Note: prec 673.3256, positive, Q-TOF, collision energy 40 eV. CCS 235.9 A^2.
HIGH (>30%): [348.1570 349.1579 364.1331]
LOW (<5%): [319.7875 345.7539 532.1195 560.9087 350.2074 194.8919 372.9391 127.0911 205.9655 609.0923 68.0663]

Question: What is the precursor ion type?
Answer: [2M+Na]+
Question: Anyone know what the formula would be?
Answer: C20H23NO3
Question: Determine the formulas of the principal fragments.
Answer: 348.1570 C20H23NNaO3+
